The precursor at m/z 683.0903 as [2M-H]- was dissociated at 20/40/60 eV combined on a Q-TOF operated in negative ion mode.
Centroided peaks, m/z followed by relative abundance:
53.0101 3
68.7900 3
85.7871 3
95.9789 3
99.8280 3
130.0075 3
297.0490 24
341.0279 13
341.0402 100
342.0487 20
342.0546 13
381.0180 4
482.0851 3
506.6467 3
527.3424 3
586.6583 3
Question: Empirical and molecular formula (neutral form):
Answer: C14H12F2N2O4S
Question: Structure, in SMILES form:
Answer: O=C(O)c1cc(S(=O)(=O)N2Cc3ccccc3C(F)(F)C2)c[nH]1
